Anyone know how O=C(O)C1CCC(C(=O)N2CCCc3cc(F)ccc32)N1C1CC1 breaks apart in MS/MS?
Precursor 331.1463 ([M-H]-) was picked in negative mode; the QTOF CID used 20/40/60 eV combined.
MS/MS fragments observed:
Strong, 30-100%: [150.072 [C9H9FN-] 331.146 [C18H20FN2O3-]]
Medium, 5-30%: [112.040 [C5H6NO2-] 126.035 146.041 [C9H5FN-] 148.056 [C9H7FN-] 152.071 [C8H10NO2-]]
CCS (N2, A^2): 200.9
